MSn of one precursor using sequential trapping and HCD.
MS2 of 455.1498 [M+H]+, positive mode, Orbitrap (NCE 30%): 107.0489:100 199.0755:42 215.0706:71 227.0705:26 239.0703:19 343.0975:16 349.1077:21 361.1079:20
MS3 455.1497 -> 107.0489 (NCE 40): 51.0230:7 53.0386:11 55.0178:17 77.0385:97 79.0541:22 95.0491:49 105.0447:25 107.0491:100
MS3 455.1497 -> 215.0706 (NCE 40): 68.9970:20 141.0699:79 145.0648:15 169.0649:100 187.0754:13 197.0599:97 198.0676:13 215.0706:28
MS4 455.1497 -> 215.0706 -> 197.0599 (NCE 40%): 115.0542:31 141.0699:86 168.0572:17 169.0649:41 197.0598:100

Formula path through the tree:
C28H23O6+ -(C21H16O5)-> C7H7O+
C28H23O6+ -(C15H12O3)-> C13H11O3+ -(H2O)-> C13H9O2+
State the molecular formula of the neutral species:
C28H22O6
Which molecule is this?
Epsilon-viniferin
Top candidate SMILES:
Oc1ccc(C=Cc2cc(O)cc3c2C(c2cc(O)cc(O)c2)C(c2ccc(O)cc2)O3)cc1
